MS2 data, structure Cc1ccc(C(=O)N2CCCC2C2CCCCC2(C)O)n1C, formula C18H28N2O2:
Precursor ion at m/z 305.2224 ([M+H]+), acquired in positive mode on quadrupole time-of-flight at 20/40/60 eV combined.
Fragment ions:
```
Masse 122.0609, Int. 100 (C7H8NO+)
Masse 287.2120, Int. 15 (C18H27N2O+)
Masse 191.1186, Int. 14 (C11H15N2O+)
Masse 94.0658, Int. 6 (C6H8N+)
```
CCS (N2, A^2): 172.5
